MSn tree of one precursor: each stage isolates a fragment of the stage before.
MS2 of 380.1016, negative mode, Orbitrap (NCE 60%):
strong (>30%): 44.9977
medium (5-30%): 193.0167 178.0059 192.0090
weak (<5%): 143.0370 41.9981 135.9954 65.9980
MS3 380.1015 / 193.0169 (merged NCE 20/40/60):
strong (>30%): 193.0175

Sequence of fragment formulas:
C17H19ClN3O5-, minus C8H13NO4 gives C9H6ClN2O-
Q: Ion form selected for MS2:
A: [M+HCOO]-
Q: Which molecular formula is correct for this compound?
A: C16H18ClN3O3
Q: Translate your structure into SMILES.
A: O=C(Nc1cc(-c2cccc(Cl)c2)on1)NC1CCC(O)CC1
